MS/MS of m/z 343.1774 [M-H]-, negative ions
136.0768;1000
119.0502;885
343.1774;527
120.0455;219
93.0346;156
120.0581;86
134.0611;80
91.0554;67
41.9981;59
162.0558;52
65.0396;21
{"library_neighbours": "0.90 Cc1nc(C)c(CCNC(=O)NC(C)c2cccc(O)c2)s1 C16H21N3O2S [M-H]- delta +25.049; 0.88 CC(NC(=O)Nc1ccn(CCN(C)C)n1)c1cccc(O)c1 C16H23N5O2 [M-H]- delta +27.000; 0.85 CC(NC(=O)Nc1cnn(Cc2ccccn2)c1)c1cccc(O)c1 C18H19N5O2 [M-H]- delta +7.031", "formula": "C18H24N4O3", "fragments": "136.0768 C8H10NO-, 134.0611 C8H8NO-, 120.0581 C8H8O-, 120.0455 C7H6NO-, 119.0502 C8H7O-, 93.0346 C6H5O-, 91.0554 C7H7-, 41.9981 CNO-", "smiles": "Cc1c(C2OCCC2NC(=O)NC(C)c2cccc(O)c2)cnn1C", "instrument": "Orbitrap ID-X, MSn scans merged into one pseudo-MS2", "collision_energy": "NCE 20/40/45/60 merged"}
